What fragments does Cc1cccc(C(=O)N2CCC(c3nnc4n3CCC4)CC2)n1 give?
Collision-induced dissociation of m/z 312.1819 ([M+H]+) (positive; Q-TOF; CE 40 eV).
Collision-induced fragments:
{"mz": 82.066, "i": 4} {"mz": 92.050, "i": 100} {"mz": 110.061, "i": 3} {"mz": 110.072, "i": 16} {"mz": 120.045, "i": 9} {"mz": 176.119, "i": 4} {"mz": 191.130, "i": 4} {"mz": 312.183, "i": 19}
